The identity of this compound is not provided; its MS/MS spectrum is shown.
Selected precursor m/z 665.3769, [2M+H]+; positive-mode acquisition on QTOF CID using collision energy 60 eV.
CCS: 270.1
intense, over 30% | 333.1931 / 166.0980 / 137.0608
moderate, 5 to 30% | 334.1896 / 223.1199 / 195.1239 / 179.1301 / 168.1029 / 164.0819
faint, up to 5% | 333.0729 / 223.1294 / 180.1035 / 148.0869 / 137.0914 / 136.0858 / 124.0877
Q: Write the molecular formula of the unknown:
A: C17H24N4O3
Q: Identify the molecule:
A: 5-ethyl-N,4-dimethyl-N-{[(2S,3S)-3-(3-methyl-1H-1,2,4-triazol-5-yl)oxolan-2-yl]methyl}furan-2-carboxamide
Q: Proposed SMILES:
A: CCc1oc(C(=O)N(C)CC2OCCC2c2nc(C)n[nH]2)cc1C
